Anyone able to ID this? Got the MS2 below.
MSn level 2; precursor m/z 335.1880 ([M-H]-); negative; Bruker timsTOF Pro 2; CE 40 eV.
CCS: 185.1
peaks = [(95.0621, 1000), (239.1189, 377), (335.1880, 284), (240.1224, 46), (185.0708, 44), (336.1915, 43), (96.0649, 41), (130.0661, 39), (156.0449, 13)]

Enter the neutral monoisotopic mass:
336.1950
Candidate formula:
C20H24N4O
How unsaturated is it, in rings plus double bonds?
11
SMILES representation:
Cc1cc(C)n(C2CCCN(C(=O)c3c(C)[nH]c4ccccc34)C2)n1
Give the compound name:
3-[3-(3,5-dimethyl-1H-pyrazol-1-yl)piperidine-1-carbonyl]-2-methyl-1H-indole
